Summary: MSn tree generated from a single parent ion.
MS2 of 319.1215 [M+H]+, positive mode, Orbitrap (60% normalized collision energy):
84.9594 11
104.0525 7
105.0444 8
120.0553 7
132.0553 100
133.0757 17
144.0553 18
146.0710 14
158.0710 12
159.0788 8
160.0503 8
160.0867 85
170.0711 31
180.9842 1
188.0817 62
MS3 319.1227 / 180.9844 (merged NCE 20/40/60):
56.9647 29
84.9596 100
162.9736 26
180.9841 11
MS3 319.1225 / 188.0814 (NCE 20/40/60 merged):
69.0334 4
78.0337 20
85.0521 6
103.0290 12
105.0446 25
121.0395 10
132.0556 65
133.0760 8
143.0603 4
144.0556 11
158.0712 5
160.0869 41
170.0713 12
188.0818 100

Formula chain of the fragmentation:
C15H19N4O2S+, minus C5H9NOS gives C10H10N3O+
Formula	C15H18N4O2S
Smiles	c1ccnc(N2CCOC(C(=O)N3CCSCC3)C2)c1C#N
Name	2-[2-(Thiomorpholine-4-carbonyl)morpholin-4-yl]pyridine-3-carbonitrile
